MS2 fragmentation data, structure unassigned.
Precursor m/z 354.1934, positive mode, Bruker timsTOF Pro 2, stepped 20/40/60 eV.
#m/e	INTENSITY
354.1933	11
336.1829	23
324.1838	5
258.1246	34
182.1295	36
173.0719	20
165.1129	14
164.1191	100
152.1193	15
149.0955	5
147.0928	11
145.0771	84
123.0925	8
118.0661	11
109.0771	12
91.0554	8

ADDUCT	[M+H]+
FORMULA	C19H23N5O2
SMILES	Cc1nn(C)cc1C1OCCC1NC(=O)Cc1nn(C)c2ccccc12
